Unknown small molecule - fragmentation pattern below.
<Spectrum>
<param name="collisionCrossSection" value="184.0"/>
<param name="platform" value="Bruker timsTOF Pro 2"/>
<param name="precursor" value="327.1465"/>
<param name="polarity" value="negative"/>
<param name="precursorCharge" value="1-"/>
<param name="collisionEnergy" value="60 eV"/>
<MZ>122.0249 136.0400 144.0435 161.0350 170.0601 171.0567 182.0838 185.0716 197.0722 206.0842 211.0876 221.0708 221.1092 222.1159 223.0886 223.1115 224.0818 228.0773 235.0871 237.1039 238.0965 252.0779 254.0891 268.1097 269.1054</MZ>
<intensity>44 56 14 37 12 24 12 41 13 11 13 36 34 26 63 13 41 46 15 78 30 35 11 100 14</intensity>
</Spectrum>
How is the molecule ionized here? [M-H]-. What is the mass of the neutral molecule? 328.1535. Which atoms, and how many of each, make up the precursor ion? C17H19N4O3-. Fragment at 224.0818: C13H10N3O-. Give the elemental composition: C17H20N4O3. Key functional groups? tertiary amine, nitro, benzene ring, imidazole. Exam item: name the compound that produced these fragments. 5-[(4-nitrophenyl)methyl]-3,5,6,7-tetrahydrospiro[imidazo[4,5-c]pyridine-4,4'-oxane]. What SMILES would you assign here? O=[N+]([O-])c1ccc(CN2CCc3nc[nH]c3C23CCOCC3)cc1.
